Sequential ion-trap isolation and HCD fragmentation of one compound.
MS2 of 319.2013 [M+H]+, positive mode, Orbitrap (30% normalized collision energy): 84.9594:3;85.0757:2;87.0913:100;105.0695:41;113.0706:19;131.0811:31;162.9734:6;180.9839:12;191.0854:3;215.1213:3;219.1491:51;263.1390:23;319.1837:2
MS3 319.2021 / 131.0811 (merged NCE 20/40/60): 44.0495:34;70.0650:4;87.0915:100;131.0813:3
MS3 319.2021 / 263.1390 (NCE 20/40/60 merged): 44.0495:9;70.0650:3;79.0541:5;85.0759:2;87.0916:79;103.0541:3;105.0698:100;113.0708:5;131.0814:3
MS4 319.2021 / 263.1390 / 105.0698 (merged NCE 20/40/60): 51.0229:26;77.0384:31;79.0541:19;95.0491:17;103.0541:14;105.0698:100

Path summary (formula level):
C18H27N2O3+, minus C13H16O gives C5H11N2O2+
C18H27N2O3+, minus C4H8 gives C14H19N2O3+, minus C6H10N2O3 gives C8H9+
{"formula": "C18H26N2O3", "smiles": "Cc1ccccc1CC(=O)N1CCN(C(=O)OC(C)(C)C)CC1", "name": "tert-butyl 4-(2-o-tolylacetyl)piperazine-1-carboxylate"}
